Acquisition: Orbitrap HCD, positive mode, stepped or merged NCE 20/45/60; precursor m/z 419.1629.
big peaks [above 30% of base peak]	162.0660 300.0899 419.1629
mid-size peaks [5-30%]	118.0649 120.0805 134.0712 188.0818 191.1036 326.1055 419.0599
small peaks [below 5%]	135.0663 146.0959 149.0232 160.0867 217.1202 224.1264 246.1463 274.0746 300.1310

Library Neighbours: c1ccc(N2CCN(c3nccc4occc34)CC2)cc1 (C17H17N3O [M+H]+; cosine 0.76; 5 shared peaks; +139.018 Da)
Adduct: [M+H]+
Formula: C24H23ClN4O
Smiles: O=C1CC(c2cccc(Cl)c2)Cc2nc(N3CCN(c4ccccc4)CC3)ncc21
Name: 7-(3-chlorophenyl)-2-(4-phenyl-1-piperazinyl)-7,8-dihydro-6H-quinazolin-5-one
